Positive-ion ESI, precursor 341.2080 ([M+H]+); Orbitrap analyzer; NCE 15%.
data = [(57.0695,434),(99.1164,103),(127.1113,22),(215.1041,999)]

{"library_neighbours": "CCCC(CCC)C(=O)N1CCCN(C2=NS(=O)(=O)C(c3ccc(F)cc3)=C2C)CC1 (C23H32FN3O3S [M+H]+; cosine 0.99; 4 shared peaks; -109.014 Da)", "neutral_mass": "340.2012", "candidate_formulas": "C18H24N6O (-1.3 ppm), C10H26ClFN10 (-2.1 ppm), C15H33O6P (-2.2 ppm); 17 CHNOPSFCl formulas within 5 ppm", "formula": "C18H24N6O", "fragments": "215.1041 C10H11N6+; 99.1164 C7H15+; 57.0695 C4H9+", "smiles": "CCCC(CCC)C(=O)Nc1c(C#N)cnn1-c1nc(C)cc(C)n1"}
